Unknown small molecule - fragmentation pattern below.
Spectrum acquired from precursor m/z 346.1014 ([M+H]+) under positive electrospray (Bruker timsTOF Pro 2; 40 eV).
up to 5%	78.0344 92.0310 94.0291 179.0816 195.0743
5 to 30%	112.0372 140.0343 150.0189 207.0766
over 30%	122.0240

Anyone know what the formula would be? C14H14F3N3O4. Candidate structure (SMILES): CN(C(=O)c1ccc(C(=O)O)cn1)C1CCN(CC(F)(F)F)C1=O.
